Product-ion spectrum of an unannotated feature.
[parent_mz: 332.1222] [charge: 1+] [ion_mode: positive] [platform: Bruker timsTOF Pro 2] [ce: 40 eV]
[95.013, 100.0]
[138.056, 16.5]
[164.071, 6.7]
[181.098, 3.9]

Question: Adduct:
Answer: [M+H]+
Question: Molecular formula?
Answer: C14H16F3N3O3
Question: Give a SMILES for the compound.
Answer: O=C(NC1(C(F)(F)F)CC1)N1CCN(C(=O)c2ccco2)CC1
